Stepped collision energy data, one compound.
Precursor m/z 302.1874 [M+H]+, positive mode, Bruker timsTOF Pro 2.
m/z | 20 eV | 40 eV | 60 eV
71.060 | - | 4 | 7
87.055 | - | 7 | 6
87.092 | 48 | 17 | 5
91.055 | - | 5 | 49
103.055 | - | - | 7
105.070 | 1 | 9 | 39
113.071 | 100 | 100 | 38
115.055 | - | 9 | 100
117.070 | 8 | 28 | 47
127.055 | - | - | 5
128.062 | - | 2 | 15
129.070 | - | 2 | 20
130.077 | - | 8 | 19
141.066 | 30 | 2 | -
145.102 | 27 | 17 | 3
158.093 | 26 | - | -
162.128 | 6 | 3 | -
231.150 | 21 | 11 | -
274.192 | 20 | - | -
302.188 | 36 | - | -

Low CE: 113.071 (C5H9N2O+) most intense. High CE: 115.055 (C9H7+) most intense.
{"fragments": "274.192 C16H24N3O+, 231.150 C14H19N2O+, 158.093 C6H12N3O2+, 145.102 C11H13+, 141.066 C6H9N2O2+, 130.077 C10H10+, 129.070 C10H9+, 128.062 C10H8+", "formula": "C17H23N3O2", "smiles": "Cc1ccccc1C1(CNC(=O)N2CCNC(=O)C2C)CC1", "name": "2-methyl-N-{[1-(2-methylphenyl)cyclopropyl]methyl}-3-oxopiperazine-1-carboxamide"}
